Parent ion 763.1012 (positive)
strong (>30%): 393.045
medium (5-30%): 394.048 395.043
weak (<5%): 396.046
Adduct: [2M+Na]+
Formula: C17H14N4O2S2
Instrument: Bruker timsTOF Pro 2
Collision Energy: 20/40/60 eV combined
Ccs: 243.6
